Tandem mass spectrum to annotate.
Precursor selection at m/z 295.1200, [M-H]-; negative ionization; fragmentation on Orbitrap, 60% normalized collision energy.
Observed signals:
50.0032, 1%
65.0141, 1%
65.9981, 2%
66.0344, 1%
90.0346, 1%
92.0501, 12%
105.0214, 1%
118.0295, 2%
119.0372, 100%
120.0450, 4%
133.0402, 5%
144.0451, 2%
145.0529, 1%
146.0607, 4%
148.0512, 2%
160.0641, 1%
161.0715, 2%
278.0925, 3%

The [M-H]- assignment implies a neutral mass of 295.1200 + 1.0073 = 296.1273 Da.
Candidates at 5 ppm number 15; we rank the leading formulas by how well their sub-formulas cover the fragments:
C16H16N4O2 -0.2 ppm, 100%
C13H17FN4O3 -4.0 ppm, 98%
C8H18ClFN8O -1.1 ppm, 90%
C11H16F4N4O +4.2 ppm, 88%
The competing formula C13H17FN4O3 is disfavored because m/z 278.0925, explained by C16H16N4O2 as C16H12N3O2-, is not a subformula ion of it.
C16H16N4O2 (-0.2 ppm, RDBE 11) gives the best fit to the product ions.
How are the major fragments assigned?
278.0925 C16H12N3O2-, loss of ammonia (H3N)
146.0607 C9H8NO-, loss of C7H7N3O
133.0402 C7H5N2O-, loss of C9H10N2O
120.0450 C7H6NO-, loss of C9H9N3O
92.0501 C6H6N-, loss of C10H9N3O2
For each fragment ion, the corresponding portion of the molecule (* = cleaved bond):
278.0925 *c1cc(O)c(C)cc1N=Nc1ccc2c(c1)CCC(=O)N2
146.0607 *c1ccc2c(c1)CCC(=O)N2
133.0402 *N=Nc1cc(C)c(O)cc1*
120.0450 *c1cc(C)c(O)cc1N
It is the C16H16N4O2 compound drawn as Cc1cc(N=Nc2ccc3c(c2)CCC(=O)N3)c(N)cc1O.
